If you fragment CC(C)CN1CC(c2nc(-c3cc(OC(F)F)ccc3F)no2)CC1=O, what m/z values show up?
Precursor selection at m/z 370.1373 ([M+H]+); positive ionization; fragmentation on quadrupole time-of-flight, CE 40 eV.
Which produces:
84.045:999 140.107:230 86.097:185 246.068:81 257.053:42 203.043:40 259.076:37 112.039:34 201.047:34 209.052:33 163.030:30 110.023:30 166.087:27 202.053:26 302.130:26 294.070:25
